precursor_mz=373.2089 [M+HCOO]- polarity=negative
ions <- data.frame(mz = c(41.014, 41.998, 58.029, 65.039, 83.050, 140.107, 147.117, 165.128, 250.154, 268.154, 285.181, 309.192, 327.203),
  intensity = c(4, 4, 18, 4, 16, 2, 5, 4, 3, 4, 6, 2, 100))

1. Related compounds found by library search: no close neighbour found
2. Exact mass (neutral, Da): 328.2111
3. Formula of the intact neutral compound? C15H28N4O4
4. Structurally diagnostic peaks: 41.998 = cyanate
5. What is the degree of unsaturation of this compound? 4
6. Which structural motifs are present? carboxylic acid; amide; alcohol; guanidine
7. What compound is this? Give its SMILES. CCC(CC)C(NC(C)=O)C1C(N=C(N)N)CC(C(=O)O)C1O
8. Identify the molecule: Peramivir
9. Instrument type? Orbitrap ID-X
10. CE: NCE 15/20/60 merged
